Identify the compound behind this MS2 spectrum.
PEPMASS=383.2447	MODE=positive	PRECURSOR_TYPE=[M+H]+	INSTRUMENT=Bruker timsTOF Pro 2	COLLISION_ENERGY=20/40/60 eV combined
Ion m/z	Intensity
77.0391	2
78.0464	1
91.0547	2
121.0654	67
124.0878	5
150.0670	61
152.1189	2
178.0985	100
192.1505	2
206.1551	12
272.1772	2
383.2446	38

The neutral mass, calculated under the [M+H]+ assumption, is 383.2447 - 1.0073 = 382.2374 Da.
Accurate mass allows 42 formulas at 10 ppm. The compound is C22H30N4O2 (+1.4 ppm, 10 rings plus double bonds).
Sub-formulas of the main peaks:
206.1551 C13H20NO+, loss of C9H11N3O
178.0985 C9H12N3O+, loss of C13H19NO
150.0670 C7H8N3O+, loss of C15H23NO
124.0878 C6H10N3+, loss of C16H21NO2
121.0654 C8H9O+, loss of C14H22N4O; methoxybenzyl
Conclusion: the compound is COc1ccc(CN(C(=O)Nc2cc(C3CCC3)nn2C)C(C)C2CC2)cc1, formula C22H30N4O2.
